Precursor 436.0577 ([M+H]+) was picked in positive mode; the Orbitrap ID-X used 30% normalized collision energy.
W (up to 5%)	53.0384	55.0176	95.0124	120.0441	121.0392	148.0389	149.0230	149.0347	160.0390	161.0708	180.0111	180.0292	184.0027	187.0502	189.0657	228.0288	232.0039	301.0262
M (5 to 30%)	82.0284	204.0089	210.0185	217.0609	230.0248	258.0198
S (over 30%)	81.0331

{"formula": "C19H12F3N3O4S", "smiles": "O=C(c1cc(-c2ccco2)on1)N1CC(Oc2nc3c(C(F)(F)F)cccc3s2)C1"}
